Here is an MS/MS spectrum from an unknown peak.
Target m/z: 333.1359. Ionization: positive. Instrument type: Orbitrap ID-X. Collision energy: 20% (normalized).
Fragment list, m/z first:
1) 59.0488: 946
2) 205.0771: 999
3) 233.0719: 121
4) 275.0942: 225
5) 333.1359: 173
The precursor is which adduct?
[M+H]+
Uncharged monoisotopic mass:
332.1285
What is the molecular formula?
C16H17FN4O3
List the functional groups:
methoxy, benzene ring, pyrazole, aryl fluoride
In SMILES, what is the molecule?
COC(C)c1noc(COc2ccc(F)cc2-c2ccnn2C)n1
